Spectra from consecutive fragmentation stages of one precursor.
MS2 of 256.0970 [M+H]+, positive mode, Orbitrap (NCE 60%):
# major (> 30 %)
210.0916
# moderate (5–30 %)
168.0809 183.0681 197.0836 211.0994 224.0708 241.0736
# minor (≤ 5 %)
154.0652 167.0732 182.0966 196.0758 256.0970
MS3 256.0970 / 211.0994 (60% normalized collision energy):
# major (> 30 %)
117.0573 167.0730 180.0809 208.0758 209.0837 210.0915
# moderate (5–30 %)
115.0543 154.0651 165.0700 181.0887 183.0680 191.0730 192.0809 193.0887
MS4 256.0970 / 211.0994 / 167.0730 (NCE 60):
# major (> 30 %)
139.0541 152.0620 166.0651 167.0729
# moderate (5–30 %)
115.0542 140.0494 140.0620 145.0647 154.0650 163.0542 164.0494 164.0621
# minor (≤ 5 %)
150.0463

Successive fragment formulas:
C15H14NO3+, minus CHO2 gives C14H13NO+, minus C2H4O gives C12H9N+
{"formula": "C15H13NO3", "smiles": "c12cccnc1Oc1ccc(C(C)C(=O)O)cc1C2", "name": "pranoprofen"}
